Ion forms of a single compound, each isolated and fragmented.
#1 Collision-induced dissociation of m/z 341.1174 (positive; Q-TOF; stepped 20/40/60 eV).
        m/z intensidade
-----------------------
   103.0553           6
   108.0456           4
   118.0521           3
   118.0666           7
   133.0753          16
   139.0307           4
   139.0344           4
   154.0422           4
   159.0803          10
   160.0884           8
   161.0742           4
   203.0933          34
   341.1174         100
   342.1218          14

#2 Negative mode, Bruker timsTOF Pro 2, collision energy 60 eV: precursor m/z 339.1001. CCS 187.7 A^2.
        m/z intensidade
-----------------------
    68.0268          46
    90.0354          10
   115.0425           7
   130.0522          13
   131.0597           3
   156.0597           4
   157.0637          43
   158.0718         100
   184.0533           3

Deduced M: 340.1101 from 341.1174 as [M+H]+; 340.1074 from 339.1001 as [M-H]-.
Formula: C18H17ClN4O
Fragments: from the [M+H]+ precursor, 203.0933 C10H11N4O+, 154.0422 C8H9ClN+, 139.0307 C8H8Cl+, 118.0666 C8H8N+, 103.0553 C8H7+
Smiles: Cc1cc(C(=O)NC(C)c2ccccc2Cl)ccc1-n1cncn1
